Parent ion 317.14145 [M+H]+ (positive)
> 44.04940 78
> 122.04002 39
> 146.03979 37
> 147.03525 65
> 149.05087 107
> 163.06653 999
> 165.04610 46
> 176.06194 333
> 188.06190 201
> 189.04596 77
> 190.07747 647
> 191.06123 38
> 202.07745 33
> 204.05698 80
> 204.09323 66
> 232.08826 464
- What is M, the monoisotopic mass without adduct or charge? 316.1336
- Possible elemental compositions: C9H17FN10S (-0.2 ppm), C16H17FN4O2 (+2.0 ppm), C12H25FO6S (-4.5 ppm); 21 CHNOPSFCl formulas within 5 ppm
- Best-fit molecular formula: C16H17FN4O2
- Write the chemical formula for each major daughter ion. 232.08826 C12H11FN3O+, 204.05698 C10H7FN3O+, 190.07747 C10H9FN3+, 189.04596 C10H6FN2O+, 188.06190 C10H7FN3+, 176.06194 C9H7FN3+, 149.05087 C8H6FN2+, 44.04940 C2H6N+
- Resolved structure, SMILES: O=C(NC1CC1)C1CN(c2ncnc3ccc(F)cc23)CCO1
- Instrument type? Orbitrap ID-X
- Which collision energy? NCE 60
